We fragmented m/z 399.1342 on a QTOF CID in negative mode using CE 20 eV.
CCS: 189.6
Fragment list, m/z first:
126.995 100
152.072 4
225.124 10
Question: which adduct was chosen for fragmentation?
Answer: [M+HCOO]-
Question: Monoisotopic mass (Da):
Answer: 354.1346
Question: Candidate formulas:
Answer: C17H23ClN2O4 (+3.8 ppm), C14H27ClN2O4S (-5.7 ppm), C12H24Cl2N6O2 (+6.3 ppm), C15H22F4N2OS (-8.2 ppm), C15H23ClN6S (-9.4 ppm); 76 CHNOPSFCl formulas within 10 ppm
Question: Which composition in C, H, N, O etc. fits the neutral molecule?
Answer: C17H23ClN2O4
Question: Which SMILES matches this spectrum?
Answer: CNC(=O)CC1(O)CCCN(C(=O)CCOc2ccccc2Cl)C1
